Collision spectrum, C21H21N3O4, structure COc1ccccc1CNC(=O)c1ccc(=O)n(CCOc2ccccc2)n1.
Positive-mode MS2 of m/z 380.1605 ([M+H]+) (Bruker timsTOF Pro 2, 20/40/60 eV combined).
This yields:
[91.056  0.684 (C7H7+); 93.071  0.082 (C7H9+); 121.066  1.000 (C8H9O+); 166.062  0.090 (C7H8N3O2+); 243.078  0.054 (C13H11N2O3+); 272.104  0.034 (C14H14N3O3+); 286.120  0.050 (C15H16N3O3+)]
